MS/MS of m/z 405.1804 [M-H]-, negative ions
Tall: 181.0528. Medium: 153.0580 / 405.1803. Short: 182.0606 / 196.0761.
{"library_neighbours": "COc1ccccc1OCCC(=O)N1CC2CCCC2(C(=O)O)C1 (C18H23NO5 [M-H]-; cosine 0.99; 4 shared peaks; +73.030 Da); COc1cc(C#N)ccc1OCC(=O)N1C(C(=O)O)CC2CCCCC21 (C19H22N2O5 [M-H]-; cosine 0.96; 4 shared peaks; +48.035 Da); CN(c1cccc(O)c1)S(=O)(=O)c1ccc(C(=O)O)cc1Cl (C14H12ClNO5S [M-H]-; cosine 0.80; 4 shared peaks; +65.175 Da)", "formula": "C24H26N2O4", "fragments": "181.0528 C12H7NO-; 153.0580 C11H7N-", "smiles": "c1(OCC(O)CNCCOc2ccccc2OC)cccc2[nH]c3ccccc3c12", "name": "carvedilol", "instrument": "Orbitrap ID-X, MSn scans merged into one pseudo-MS2", "collision_energy": "NCE 20/40/45/60 merged"}
